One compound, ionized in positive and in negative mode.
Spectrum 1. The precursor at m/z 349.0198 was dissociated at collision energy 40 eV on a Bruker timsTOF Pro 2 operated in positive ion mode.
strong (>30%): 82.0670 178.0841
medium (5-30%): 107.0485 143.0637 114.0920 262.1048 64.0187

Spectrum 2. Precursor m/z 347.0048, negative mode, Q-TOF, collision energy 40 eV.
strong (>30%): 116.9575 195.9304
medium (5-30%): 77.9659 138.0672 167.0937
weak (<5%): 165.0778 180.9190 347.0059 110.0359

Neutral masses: 348.0125 from 349.0198 as [M+H]+, 348.0121 from 347.0048 as [M-H]-.
Based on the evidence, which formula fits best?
C11H13ClN4O3S2
Exercise: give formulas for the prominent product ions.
from the [M+H]+ precursor, 82.0670 C5H8N+
Canonical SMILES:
O=c1nc(C2CCN(S(=O)(=O)c3sccc3Cl)CC2)[nH][nH]1
Identified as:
5-{1-[(3-chlorothiophen-2-yl)sulfonyl]piperidin-4-yl}-2,3-dihydro-1H-1,2,4-triazol-3-one
